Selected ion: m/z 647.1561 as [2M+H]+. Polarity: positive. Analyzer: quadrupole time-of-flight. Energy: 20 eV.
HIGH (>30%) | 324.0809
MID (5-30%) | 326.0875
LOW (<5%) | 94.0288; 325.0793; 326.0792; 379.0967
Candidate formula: C14H14FN3O3S
Functional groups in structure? amide, sulfonamide, benzene ring, aryl fluoride
SMILES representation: O=S(=O)(NC1CC1)c1cc(NC(=O)c2ccc[nH]2)ccc1F
